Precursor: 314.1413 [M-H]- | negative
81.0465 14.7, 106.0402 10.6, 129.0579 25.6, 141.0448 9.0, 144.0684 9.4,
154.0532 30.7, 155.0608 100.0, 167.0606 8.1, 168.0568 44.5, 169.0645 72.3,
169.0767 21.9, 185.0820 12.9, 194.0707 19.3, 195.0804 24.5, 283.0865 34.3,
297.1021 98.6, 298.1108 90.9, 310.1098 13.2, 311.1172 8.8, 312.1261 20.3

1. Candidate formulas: C19H17N5 (+0.6 ppm), C15H22FNO5 (+1.2 ppm), C11H27ClN3O3P (+2.3 ppm), C14H23FN3O2P (-8.3 ppm), C19H22FNS (+9.1 ppm); 33 CHNOPSFCl formulas within 10 ppm
2. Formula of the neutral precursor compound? C19H17N5
3. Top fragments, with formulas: 298.1108 C18H12N5-; 283.0865 C17H9N5-; 185.0820 C10H9N4-; 169.0645 C10H7N3-; 168.0568 C10H6N3-; 155.0608 C10H7N2-; 154.0532 C10H6N2-; 129.0579 C9H7N-
4. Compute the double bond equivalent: 14
5. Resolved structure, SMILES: Cc1cc(Nc2ccc3[nH]c(C)cc3c2)nc(-c2ccccn2)n1
6. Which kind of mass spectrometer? Bruker timsTOF Pro 2
7. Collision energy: 60 eV
8. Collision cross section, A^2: 189.1
